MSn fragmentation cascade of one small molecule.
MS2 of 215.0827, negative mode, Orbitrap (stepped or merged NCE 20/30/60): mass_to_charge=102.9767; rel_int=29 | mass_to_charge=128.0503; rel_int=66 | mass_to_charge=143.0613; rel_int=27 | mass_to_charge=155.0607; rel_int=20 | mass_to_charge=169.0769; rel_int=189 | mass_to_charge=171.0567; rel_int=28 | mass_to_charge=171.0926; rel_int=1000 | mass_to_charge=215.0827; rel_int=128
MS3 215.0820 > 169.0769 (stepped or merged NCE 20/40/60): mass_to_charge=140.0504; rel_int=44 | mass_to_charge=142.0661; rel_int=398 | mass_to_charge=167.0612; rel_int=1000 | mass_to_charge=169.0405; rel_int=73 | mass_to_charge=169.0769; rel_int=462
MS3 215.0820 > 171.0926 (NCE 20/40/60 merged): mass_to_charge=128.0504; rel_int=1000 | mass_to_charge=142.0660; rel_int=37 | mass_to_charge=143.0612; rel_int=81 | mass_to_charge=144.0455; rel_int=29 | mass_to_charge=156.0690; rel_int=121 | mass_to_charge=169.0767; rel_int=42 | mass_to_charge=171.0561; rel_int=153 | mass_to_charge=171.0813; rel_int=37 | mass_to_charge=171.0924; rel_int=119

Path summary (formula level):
C12H11N2O2- -(CH2O2)-> C11H9N2-
C12H11N2O2- -(CO2)-> C11H11N2-
{"adduct": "[M-H]-", "formula": "C12H12N2O2", "smiles": "CN(C)c1cc(C(=O)O)c2ccccc2n1"}
